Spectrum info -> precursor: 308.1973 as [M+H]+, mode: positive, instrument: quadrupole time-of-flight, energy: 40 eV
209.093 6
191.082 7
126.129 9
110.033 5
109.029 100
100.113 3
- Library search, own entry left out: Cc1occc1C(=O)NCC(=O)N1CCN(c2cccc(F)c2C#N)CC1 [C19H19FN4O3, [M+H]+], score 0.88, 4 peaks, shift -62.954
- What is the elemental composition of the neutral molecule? C16H25N3O3
- Fragmentation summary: 209.093 C10H13N2O3+, 191.082 C10H11N2O2+, 126.129 C8H16N+, 109.029 C6H5O2+
- In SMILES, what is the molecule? Cc1occc1C(=O)NCC(=O)NCCN1CCCCC1C
